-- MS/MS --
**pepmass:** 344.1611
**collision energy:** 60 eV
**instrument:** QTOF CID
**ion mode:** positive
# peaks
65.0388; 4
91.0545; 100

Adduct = [M+H]+
Neutral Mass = 343.1532
Diagnostic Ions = 91.0545 = benzyl/tropylium
Formula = C18H21N3O4
Groups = amide, lactam, benzene ring, morpholine
Smiles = Cc1cc(CN(C)C(=O)C2COCC(=O)N2Cc2ccccc2)no1
Name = 4-benzyl-N-methyl-N-[(5-methyl-1,2-oxazol-3-yl)methyl]-5-oxomorpholine-3-carboxamide
